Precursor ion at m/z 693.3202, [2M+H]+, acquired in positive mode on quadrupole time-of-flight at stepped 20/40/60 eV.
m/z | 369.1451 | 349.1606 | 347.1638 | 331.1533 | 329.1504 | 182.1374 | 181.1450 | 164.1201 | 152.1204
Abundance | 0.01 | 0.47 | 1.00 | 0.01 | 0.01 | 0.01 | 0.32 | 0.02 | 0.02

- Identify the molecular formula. C18H23ClN4O
- Canonical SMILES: N1(C(=O)CCc2cccc(Cl)c2)CCCC(c2nncn2CC)C1
